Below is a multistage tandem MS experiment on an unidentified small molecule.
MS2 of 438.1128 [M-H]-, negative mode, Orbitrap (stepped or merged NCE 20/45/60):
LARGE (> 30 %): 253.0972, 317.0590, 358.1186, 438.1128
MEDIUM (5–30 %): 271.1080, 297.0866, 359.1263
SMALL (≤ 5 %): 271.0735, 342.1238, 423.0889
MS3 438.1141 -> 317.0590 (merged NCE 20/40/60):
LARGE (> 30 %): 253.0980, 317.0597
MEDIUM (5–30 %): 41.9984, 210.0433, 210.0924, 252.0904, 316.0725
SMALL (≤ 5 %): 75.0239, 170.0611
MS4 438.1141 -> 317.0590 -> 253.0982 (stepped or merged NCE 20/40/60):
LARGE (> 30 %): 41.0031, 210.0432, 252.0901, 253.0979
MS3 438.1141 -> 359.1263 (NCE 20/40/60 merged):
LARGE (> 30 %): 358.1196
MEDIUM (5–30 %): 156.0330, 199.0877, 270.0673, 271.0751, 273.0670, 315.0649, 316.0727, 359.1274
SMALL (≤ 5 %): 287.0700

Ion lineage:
C22H20N3O5S- -(C7H7NO)-> C15H13N2O4S- -(O2S)-> C15H13N2O2-
{"formula": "C22H21N3O5S", "name": "N-(2-methoxyphenyl)-10-oxo-11-propyl-10,11-dihydropyrido[3,2-b][1,4]benzoxazepine-8-sulfonamide", "smiles": "C(C)CN1C(=O)c2cc(S(=O)(=O)Nc3ccccc3OC)ccc2Oc2cccnc21"}
